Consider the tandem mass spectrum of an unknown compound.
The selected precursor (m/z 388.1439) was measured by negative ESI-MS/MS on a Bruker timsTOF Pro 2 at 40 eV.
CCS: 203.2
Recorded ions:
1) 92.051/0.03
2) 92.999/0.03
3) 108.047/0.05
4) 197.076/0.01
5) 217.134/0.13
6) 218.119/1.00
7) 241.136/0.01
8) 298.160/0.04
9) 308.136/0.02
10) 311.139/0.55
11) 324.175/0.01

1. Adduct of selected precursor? [M-H]-
2. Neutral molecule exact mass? 389.1506
3. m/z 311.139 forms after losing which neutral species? C2H4ClN
4. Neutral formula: C20H24ClN3O3
5. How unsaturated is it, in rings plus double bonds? 10
6. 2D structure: Cc1noc(Cl)c1CCC(=O)Nc1ccc(C(=O)N2CCCCCC2)cc1
